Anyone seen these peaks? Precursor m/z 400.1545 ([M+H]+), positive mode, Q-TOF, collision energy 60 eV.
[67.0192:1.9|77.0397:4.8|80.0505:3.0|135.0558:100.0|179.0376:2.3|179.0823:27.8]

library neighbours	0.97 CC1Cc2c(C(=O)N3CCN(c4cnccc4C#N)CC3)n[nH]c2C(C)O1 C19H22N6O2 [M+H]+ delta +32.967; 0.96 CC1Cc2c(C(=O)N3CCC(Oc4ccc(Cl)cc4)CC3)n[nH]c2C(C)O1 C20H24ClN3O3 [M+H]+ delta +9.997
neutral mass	399.1462
formula	C20H22ClN5O2
fragments	179.0823 C9H11N2O2+, 135.0558 C7H7N2O+, 77.0397 C6H5+
diagnostic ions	77.0397 = phenyl
groups	amide; aniline nitrogen; nitrile; benzene ring; piperazine; pyrazole; aryl chloride
smiles	CC1Cc2c(C(=O)N3CCN(c4ccc(C#N)cc4Cl)CC3)n[nH]c2C(C)O1
